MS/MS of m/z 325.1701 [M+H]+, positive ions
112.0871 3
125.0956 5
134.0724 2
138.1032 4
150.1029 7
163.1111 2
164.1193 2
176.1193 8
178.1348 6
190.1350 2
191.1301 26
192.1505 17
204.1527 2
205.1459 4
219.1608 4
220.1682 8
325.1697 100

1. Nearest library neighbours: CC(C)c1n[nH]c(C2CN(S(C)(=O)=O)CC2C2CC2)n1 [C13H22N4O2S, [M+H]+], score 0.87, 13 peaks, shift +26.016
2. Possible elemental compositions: C12H25FN4O3S (-1.0 ppm), C15H24N4O2S (+2.5 ppm), C13H29N2O3PS (-2.6 ppm), C15H21FN4O3 (+9.4 ppm); 32 CHNOPSFCl formulas within 10 ppm
3. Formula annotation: C15H24N4O2S
4. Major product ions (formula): 219.1608 C12H19N4+; 205.1459 C11H17N4+; 192.1505 C11H18N3+; 191.1301 C10H15N4+; 178.1348 C10H16N3+; 176.1193 C10H14N3+; 150.1029 C8H12N3+; 138.1032 C7H12N3+
5. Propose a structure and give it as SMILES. CC(C)c1n[nH]c(C2CN(S(=O)(=O)C3CC3)CC2C2CC2)n1
6. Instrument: Bruker timsTOF Pro 2
7. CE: stepped 20/40/60 eV
